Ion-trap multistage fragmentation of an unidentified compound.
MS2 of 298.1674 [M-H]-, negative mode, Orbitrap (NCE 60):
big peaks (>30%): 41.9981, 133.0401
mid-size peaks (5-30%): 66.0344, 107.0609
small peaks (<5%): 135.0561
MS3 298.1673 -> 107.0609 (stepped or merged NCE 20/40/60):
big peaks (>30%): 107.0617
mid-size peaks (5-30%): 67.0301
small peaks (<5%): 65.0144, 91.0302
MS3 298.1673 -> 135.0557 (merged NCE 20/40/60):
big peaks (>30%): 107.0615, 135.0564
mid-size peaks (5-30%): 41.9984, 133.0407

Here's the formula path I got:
C16H20N5O- -(C10H13N3O)-> C6H7N2-
C16H20N5O- -(C9H13N3)-> C7H7N2O-
- Which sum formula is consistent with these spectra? C16H21N5O
- Translate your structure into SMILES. Cc1cc(NC(=O)N2CCC(Cc3cnn(C)c3)C2)ccn1
